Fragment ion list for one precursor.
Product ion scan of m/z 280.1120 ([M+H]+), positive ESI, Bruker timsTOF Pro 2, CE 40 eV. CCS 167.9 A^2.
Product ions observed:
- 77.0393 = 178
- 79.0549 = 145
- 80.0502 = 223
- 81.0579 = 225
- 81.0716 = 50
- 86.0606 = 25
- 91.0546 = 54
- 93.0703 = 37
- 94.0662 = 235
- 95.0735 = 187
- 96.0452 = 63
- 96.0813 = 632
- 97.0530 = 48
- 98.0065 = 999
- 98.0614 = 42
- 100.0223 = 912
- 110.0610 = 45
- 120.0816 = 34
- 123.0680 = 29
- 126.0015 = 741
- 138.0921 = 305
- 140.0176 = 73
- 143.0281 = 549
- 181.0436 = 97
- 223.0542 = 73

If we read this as [M+H]+, the neutral should be 280.1120 - 1.0073 = 279.1047 Da.
Tolerance 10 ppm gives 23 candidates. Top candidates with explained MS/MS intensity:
C10H18FN3O3S -2.0 ppm, 96%
C13H17N3O2S +2.1 ppm, 99%
C11H22NO3PS -3.9 ppm, 87%
C8H18ClN7S +5.1 ppm, 90%
Chosen: C13H17N3O2S. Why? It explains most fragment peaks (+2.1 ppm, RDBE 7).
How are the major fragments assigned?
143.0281 C5H7N2OS+, loss of C8H11NO
126.0015 C5H4NOS+, loss of C8H14N2O
100.0223 C4H6NS+, loss of C9H12N2O2
98.0065 C4H4NS+, loss of C9H14N2O2
96.0813 C6H10N+, loss of C7H8N2O2S
Match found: C13H17N3O2S / CCC(NC(=O)c1cnc(C)s1)c1c(C)noc1C
